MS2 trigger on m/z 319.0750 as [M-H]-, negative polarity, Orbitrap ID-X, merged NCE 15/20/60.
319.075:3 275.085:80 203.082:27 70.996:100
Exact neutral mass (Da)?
320.0831
Which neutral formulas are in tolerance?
C15H16N2O4S (-2.5 ppm), C23H12O2 (-4.5 ppm), C11H19ClF2O6 (-4.8 ppm); 41 CHNOPSFCl formulas within 5 ppm
Candidate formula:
C15H16N2O4S
Major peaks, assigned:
275.085 C14H15N2O2S-
Ring/double-bond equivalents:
9
What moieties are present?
carboxylic acid; amide; methoxy; benzene ring; thiazole
SMILES:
COc1cc(C(=O)NCc2nc(C)c(C(=O)O)s2)ccc1C
